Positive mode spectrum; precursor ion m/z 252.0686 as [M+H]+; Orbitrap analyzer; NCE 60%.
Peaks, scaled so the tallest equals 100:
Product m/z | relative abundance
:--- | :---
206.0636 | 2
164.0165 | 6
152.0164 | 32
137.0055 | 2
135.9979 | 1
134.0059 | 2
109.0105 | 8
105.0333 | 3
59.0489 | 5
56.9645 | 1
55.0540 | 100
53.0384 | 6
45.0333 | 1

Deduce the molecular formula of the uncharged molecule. C12H13NO3S. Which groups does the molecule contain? carboxylic acid; benzene ring. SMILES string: C(=O)(O)C(C(C)C)n1sc2ccccc2c1=O.
